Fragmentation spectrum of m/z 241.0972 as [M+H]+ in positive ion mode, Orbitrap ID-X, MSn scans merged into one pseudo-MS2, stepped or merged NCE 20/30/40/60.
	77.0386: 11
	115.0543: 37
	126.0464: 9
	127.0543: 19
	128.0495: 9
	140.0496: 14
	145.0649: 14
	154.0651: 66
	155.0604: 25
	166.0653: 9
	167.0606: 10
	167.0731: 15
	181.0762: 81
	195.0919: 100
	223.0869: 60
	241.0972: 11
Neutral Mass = 240.0899
Candidate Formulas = C14H12N2O2 (+0.2 ppm), C6H16N4O4S (+2.9 ppm), C8H18Cl2N4 (-3.9 ppm); 9 CHNOPSFCl formulas within 5 ppm
Formula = C14H12N2O2
Fragments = 223.0869 C14H11N2O+, 195.0919 C13H11N2+, 181.0762 C12H9N2+
Neutral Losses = H2O (water) to 223.0869; CH2O2 (formic acid (or H2O + CO)) to 195.0919; C2H4O2 (acetic acid) to 181.0762
Diagnostic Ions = 77.0386 = phenyl
Np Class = Alkaloids > Tryptophan alkaloids > Carboline alkaloids
Name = 3-(9H-pyrido(3,4-b)indol-1-yl)propanoic acid
Smiles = O=C(O)CCc1nccc2c1[nH]c1ccccc12
Main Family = Simaroubaceae
